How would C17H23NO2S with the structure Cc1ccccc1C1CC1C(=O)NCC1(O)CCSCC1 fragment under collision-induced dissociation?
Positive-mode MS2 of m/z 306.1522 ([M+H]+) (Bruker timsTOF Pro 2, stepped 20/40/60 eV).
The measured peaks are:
Minor, ≤ 5 %: m/z 306.152 [C17H24NO2S+]
Moderate, 5–30 %: m/z 77.039 [C6H5+], 79.054 [C6H7+], 85.010 [C4H5S+], 91.054 [C7H7+], 116.062 [C9H8+], 129.070 [C10H9+], 130.069 [C6H12NS+]
Major, > 30 %: m/z 113.042 [C6H9S+], 115.054 [C9H7+], 131.085 [C10H11+], 141.070 [C11H9+], 144.057 [C10H8O+], 159.081 [C11H11O+], 288.142 [C17H22NOS+]
Collision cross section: 176.9
